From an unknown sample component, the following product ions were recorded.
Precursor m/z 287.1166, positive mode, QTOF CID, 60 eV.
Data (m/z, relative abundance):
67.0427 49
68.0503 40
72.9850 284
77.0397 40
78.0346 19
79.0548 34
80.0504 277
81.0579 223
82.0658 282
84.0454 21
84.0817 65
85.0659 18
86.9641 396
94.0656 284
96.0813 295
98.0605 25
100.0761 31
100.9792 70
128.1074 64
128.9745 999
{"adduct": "[M+H]+", "formula": "C13H19ClN2O3", "name": "2-chloro-N-{[(2S,4S)-4-methoxy-1-methylpyrrolidin-2-yl]methyl}-N-methylfuran-3-carboxamide", "smiles": "COC1CC(CN(C)C(=O)c2ccoc2Cl)N(C)C1"}
